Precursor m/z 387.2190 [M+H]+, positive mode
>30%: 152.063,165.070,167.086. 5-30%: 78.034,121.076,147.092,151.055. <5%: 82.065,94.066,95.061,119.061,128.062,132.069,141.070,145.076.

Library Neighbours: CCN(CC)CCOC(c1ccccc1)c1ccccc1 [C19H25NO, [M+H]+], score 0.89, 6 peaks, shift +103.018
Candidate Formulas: C15H33Cl2FN6 (-2.7 ppm), C24H26N4O (+2.7 ppm), C16H27F5N4O (+3.2 ppm); 65 CHNOPSFCl formulas within 10 ppm
Formula: C24H26N4O
Smiles: O=C(CN1CCN(c2ccccn2)CC1)NC(c1ccccc1)c1ccccc1
Name: N-(diphenylmethyl)-2-[4-(pyridin-2-yl)piperazin-1-yl]acetamide
Instrument: Bruker timsTOF Pro 2
Collision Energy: 60 eV
Ccs: 200.5
